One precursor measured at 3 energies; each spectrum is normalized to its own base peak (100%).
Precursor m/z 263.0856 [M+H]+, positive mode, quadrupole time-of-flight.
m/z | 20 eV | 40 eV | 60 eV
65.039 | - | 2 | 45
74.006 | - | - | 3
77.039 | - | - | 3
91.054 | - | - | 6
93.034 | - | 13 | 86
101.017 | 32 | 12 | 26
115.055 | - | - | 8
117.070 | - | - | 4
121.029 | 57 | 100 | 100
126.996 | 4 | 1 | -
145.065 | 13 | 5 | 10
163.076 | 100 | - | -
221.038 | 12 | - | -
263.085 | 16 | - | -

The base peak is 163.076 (C10H11O2+) when the collision energy is low and 121.029 (C7H5O2+) when it is high.
Question: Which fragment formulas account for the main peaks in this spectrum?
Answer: 221.038 C10H9N2O2S+, 163.076 C10H11O2+, 145.065 C10H9O+, 121.029 C7H5O2+, 101.017 C3H5N2S+, 93.034 C6H5O+, 65.039 C5H5+
Question: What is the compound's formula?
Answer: C13H14N2O2S
Question: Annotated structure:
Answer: CC(C)Oc1ccccc1C(=O)Nc1nccs1
